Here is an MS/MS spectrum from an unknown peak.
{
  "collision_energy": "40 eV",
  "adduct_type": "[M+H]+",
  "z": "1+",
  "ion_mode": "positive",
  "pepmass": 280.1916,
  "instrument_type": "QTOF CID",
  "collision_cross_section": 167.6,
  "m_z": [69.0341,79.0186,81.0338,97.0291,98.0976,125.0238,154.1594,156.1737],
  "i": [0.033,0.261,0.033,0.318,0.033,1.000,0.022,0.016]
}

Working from [M+H]+: M = 280.1916 - 1.0073 = 279.1843 Da.
10 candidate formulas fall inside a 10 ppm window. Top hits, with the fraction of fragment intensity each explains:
C16H25NO3 +3.2 ppm, 100%
C11H26ClN5O +6.2 ppm, 81%
C10H26N5O2P +6.8 ppm, 64%
The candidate C16H25NO3 wins on explained fragment intensity; error +3.2 ppm, RDBE 5.
Fragment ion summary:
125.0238 C6H5O3+, loss of C10H21N
98.0976 C6H12N+, loss of C10H14O3
97.0291 C5H5O2+, loss of C11H21NO
81.0338 C5H5O+, loss of C11H21NO2
79.0186 C5H3O+, loss of C11H23NO2
69.0341 C4H5O+, loss of C12H21NO2
Fragmentation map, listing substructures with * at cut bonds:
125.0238 *Cc1ccc(C(=O)O)o1
98.0976 *C1CCCCCN1*
97.0291 *C(=O)c1ccc(*)o1
81.0338 *Cc1ccc(*)o1
The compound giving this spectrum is 5-{[2-(2-methylpropyl)azepan-1-yl]methyl}furan-2-carboxylic acid, C16H25NO3, SMILES CC(C)CC1CCCCCN1Cc1ccc(C(=O)O)o1.
